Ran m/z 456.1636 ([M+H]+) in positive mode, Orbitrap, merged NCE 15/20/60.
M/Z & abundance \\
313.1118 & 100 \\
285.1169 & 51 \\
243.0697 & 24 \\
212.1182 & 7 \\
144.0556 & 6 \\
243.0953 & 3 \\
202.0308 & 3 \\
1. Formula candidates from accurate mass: C21H25N7OS2 (+0.3 ppm), C17H26Cl2F3N7 (-3.4 ppm), C11H23F5N9O3P (-4.0 ppm); 118 CHNOPSFCl formulas within 5 ppm
2. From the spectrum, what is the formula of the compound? C21H25N7OS2
3. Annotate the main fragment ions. 313.1118 C16H17N4OS+, 285.1169 C15H17N4S+, 243.0697 C12H11N4S+, 202.0308 C9H6N4S+
4. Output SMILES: CCCc1nnc(NC(=O)C(CC)Sc2nnc3c4ccccc4n(CCC)c3n2)s1
